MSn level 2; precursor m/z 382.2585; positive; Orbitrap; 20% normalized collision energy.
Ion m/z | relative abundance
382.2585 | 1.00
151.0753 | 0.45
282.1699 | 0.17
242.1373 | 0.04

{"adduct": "[M+H]+", "formula": "C21H35NO5", "smiles": "c1cc(OC)cc(COCC(O)CN2C(C)(C)CC(O)CC2(C)C)c1OC"}
